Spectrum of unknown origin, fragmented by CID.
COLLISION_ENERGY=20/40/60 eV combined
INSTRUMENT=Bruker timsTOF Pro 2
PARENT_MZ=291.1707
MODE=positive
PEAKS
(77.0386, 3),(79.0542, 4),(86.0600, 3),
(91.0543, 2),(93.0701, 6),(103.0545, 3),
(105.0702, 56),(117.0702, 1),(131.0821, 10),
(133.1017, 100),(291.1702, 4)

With [M+H]+ as the ion type, we get M = 291.1707 - 1.0073 = 290.1634.
Exam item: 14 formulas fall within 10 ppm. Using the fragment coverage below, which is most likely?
C16H22N2O3 +1.3 ppm, 100%
C10H23N6O2P +4.9 ppm, 98%
C9H19FN8O2 +6.6 ppm, 98%
C14H19FN6 -7.2 ppm, 93%
C14H21F3N2O +9.7 ppm, 93%
Fragment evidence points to C16H22N2O3; deviation +1.3 ppm, 7 rings plus double bonds.
So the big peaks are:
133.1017 C10H13+, loss of C6H10N2O3
131.0821 C5H11N2O2+, loss of C11H12O
93.0701 C7H9+, loss of C9H14N2O3
86.0600 C4H8NO+, loss of C12H15NO2
79.0542 C6H7+, loss of C10H16N2O3
77.0386 C6H5+, loss of C10H18N2O3; phenyl
Explained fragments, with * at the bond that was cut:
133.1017 *C(C)(C)c1ccc(C)cc1
131.0821 *N1CCOC(C(N)=O)C1
93.0701 *c1ccc(C)cc1
86.0600 *C1CN(*)CCO1
Identified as Cc1ccc(C(C)(C)C(=O)N2CCOC(C(N)=O)C2)cc1 (molecular formula C16H22N2O3).
